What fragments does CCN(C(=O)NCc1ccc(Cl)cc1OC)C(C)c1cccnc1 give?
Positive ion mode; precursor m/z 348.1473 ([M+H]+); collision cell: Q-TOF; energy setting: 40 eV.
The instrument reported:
72.0810:3 80.0498:14 91.0544:3 93.0577:10 106.0656:52 108.0812:100 122.0844:4 125.0158:10 134.0965:3 149.1081:3 151.1238:7 155.0263:23 177.1029:3
